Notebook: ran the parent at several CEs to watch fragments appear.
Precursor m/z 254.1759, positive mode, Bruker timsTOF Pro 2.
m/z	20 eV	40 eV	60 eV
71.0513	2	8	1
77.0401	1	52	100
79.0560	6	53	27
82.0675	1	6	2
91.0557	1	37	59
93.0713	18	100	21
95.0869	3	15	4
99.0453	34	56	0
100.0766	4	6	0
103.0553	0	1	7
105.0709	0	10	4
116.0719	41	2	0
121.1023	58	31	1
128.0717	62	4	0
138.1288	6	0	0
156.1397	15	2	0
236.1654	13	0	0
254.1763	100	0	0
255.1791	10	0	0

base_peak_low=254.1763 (C14H24NO3+); base_peak_high=77.0401 (C6H5+)
ADDUCT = [M+H]+
FRAGMENTS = 236.1654 C14H22NO2+, 156.1397 C9H18NO+, 128.0717 C6H10NO2+, 121.1023 C9H13+, 116.0719 C5H10NO2+, 99.0453 C5H7O2+, 95.0869 C7H11+, 93.0713 C7H9+
FORMULA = C14H23NO3
SMILES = O=C(C1CCOC1)N1CCC12CCC(CO)CC2
